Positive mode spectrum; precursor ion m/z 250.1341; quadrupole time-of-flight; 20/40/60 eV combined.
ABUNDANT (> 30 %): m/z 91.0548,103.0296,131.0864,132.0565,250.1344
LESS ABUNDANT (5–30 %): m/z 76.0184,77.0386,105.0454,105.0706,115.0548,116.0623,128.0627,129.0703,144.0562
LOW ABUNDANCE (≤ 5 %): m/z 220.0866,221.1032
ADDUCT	[M+H]+
NEUTRAL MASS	249.1266
PRECURSOR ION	C16H16N3+
FRAGMENTS	132.0565 C7H6N3+, 131.0864 C10H11+, 105.0706 C8H9+, 103.0296 C6H3N2+, 91.0548 C7H7+
DIAGNOSTIC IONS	91.0548 = benzyl/tropylium; 77.0386 = phenyl
FORMULA	C16H15N3
RDBE	11
GROUPS	aniline nitrogen, nitrile, benzene ring, pyridine
SMILES	CC1c2ccccc2CCN1c1cccc(C#N)n1
NAME	6-(1-methyl-1,2,3,4-tetrahydroisoquinolin-2-yl)pyridine-2-carbonitrile
